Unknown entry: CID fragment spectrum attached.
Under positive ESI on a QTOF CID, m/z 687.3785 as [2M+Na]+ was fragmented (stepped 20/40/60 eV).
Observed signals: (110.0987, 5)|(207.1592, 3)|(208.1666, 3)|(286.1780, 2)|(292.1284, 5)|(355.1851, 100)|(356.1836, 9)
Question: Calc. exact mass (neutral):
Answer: 332.1961
Question: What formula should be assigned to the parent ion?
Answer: C32H48N12NaO4+
Question: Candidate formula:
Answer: C16H24N6O2
Question: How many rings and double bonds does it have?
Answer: 8
Question: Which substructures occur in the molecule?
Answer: amide, tertiary amine, piperidine
Question: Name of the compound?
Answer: 2-{3-[(3,5-dimethyl-1H-1,2,4-triazol-1-yl)methyl]piperidin-1-yl}-N-(5-methyl-1,2-oxazol-3-yl)acetamide
Question: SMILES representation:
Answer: N1(CC(=O)Nc2cc(C)on2)CCCC(Cn2nc(C)nc2C)C1
